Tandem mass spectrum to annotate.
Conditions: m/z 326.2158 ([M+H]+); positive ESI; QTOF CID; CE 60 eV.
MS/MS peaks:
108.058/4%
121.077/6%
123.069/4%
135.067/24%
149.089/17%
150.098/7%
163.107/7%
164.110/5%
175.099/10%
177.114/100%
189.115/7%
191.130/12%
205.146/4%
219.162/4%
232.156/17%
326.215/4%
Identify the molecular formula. C16H25F2N5
Proposed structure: CCC1CN(c2cc(N3CCCC3)ncn2)CCN1CC(F)F
Molecule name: 4-[4-(2,2-difluoroethyl)-3-ethylpiperazin-1-yl]-6-(pyrrolidin-1-yl)pyrimidine
